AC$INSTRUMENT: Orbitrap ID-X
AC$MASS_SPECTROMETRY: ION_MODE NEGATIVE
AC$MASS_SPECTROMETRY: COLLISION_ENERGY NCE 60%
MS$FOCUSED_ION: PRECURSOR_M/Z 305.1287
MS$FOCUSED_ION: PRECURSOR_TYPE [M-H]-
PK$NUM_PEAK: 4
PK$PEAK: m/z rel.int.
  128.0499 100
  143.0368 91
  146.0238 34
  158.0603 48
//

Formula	C19H18N2O2
Fragments	158.0603 C10H8NO-, 143.0368 C9H5NO-, 128.0499 C9H6N-
Smiles	CCc1ccccc1NC(=O)c1ccnc2ccc(OC)cc12
Name	N-(2-ethylphenyl)-6-methoxyquinoline-4-carboxamide
